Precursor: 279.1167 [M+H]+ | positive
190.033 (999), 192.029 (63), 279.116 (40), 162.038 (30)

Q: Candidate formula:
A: C14H18N2O2S
Q: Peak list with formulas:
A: 190.033 C10H8NOS+
Q: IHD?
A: 7
Q: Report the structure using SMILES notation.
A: Cc1cc(C(=O)NC(C)CCO)c(-n2cccc2)s1
Q: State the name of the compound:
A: N-(4-hydroxybutan-2-yl)-5-methyl-2-(1H-pyrrol-1-yl)thiophene-3-carboxamide
Q: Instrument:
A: Bruker timsTOF Pro 2
Q: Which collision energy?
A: 20 eV
Q: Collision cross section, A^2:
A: 160.5
